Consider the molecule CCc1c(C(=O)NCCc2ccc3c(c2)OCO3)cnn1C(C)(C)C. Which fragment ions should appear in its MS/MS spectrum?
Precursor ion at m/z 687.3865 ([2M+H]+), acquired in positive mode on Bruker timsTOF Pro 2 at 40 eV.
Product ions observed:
Mz = [123.0558,179.1184,288.1342,344.1955]
intensity = [7,40,100,48]
assignment = ["C6H7N2O+","C10H15N2O+","C15H18N3O3+","C19H26N3O3+"]
Ion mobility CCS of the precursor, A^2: 251.7
